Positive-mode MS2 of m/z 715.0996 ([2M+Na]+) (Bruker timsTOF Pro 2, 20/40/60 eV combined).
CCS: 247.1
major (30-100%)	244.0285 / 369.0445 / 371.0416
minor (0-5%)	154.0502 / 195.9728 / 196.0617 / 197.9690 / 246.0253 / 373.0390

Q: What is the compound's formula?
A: C17H15ClN2O2S
Q: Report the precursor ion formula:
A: C34H30Cl2N4NaO4S2+
Q: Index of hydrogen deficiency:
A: 11
